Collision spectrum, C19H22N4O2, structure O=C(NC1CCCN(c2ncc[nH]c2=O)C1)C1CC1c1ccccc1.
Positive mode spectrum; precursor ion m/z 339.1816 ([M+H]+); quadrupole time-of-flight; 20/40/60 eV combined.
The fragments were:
large at m/z 339.1820 178.0981 127.0545.
medium at m/z 117.0700 145.0652 150.0665 124.0508 115.0544 195.1246 91.0541 228.1379.
small at m/z 97.0398 84.0805 112.0508 136.0508 161.0718 137.0716.
Ion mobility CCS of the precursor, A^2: 186.3
